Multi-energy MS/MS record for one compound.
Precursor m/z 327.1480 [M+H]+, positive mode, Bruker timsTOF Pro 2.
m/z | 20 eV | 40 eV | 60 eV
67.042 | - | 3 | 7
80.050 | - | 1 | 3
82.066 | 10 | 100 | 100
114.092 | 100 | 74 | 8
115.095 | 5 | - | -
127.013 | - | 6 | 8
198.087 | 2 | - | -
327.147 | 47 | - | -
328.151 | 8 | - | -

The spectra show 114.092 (C6H12NO+) as the strongest signal at low energy, with 82.066 (C5H8N+) taking its place at high energy.
{"fragments": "114.092 C6H12NO+; 82.066 C5H8N+", "formula": "C16H23ClN2O3", "smiles": "O=C(NCCc1ccc(OC)cc1Cl)C1CC(OC)CN1C"}
